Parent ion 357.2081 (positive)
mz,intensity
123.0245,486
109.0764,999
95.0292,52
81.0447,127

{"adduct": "[M+H]+", "neutral_mass": "356.2012", "formula": "C20H25FN4O", "rdbe": "10", "smiles": "CCn1ccnc1CN(C(=O)c1ccc(F)cc1)C1CC12CCNCC2", "instrument": "Bruker timsTOF Pro 2", "collision_energy": "40 eV", "ccs": "184.2"}
